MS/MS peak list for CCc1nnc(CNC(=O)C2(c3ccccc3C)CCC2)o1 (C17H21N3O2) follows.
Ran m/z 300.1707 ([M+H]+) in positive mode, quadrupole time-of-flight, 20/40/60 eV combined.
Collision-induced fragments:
LARGE (>30%): 145.102 / 117.071 | MEDIUM (5-30%): 115.055 / 91.055 / 105.071 / 130.078 / 128.083 | SMALL (<5%): 129.072 / 99.056 / 300.171 / 143.086
Collision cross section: 172.9
